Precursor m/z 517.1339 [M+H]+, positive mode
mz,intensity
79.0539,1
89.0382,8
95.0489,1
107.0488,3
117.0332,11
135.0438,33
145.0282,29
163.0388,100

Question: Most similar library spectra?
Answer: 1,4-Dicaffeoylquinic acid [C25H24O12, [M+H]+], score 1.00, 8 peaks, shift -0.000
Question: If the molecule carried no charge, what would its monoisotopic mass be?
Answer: 516.1268
Question: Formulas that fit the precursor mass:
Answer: C25H24O12 (-0.3 ppm), C22H28Cl2FN4O3P (+1.2 ppm), C16H32ClF2N2O8PS (-1.4 ppm), C20H25ClF4N2O7 (-3.9 ppm); 289 CHNOPSFCl formulas within 5 ppm
Question: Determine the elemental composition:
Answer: C25H24O12
Question: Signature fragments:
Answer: 163.0388 = caffeoyl acylium
Question: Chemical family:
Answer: Organooxygen compounds / Alcohols and polyols
Question: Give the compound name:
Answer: Dicaffeoylquinic acid
Question: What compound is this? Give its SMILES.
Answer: C(=O)(C=Cc1ccc(O)c(O)c1)OC1CC(O)(C(=O)O)CC(OC(=O)C=Cc2ccc(O)c(O)c2)C1O
Question: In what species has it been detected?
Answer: Ipomoea batatas, Solidago canadensis, among others
Question: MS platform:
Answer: Orbitrap ID-X
Question: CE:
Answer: NCE 60
